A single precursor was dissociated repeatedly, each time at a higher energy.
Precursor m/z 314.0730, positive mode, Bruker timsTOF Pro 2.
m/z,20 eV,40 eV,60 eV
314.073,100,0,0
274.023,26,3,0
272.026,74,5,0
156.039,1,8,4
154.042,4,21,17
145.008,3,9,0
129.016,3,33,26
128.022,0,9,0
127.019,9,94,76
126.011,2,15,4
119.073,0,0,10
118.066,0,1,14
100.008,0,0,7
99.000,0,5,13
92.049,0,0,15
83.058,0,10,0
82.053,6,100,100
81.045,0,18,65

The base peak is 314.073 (C13H17ClN3O2S+) when the collision energy is low and 82.053 (C4H6N2+) when it is high.
Determine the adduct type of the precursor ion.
[M+H]+
So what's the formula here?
C13H16ClN3O2S
Putative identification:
N-(4-chlorophenyl)-1-methyl-N-(propan-2-yl)-1H-pyrazole-4-sulfonamide
Structure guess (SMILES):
n1cc(S(=O)(=O)N(c2ccc(Cl)cc2)C(C)C)cn1C
